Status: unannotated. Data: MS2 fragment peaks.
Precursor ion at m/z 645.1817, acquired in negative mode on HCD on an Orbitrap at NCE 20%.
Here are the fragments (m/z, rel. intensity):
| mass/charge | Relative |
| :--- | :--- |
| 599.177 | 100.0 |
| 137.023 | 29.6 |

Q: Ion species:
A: [M+HCOO]-
Q: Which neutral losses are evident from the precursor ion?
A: CH2O2 (formic acid from the adduct) to 599.177
Q: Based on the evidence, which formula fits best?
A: C30H32O13
Q: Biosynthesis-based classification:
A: Terpenoids / Monoterpenoids
Q: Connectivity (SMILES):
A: CC12CC3(O)OC(O1)C1(COC(=O)c4ccc(O)cc4)C3CC21OC1OC(COC(=O)c2ccccc2)C(O)C(O)C1O
Q: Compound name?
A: Benzoyloxypaeoniflorin
Q: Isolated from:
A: Paeonia suffruticosa, Paeonia delavayi
